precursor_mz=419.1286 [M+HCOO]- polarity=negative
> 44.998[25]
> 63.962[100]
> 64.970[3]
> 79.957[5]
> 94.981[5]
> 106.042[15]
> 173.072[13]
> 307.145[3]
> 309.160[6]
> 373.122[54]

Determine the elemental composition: C19H22N2O4S. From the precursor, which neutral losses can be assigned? CH2O2 (formic acid from the adduct) to 373.122. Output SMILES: CCOc1ccc(CC(=O)Nc2ccc(N3CCCS3(=O)=O)cc2)cc1. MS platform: Orbitrap ID-X, MSn scans merged into one pseudo-MS2. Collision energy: merged NCE 15/20/40/60.
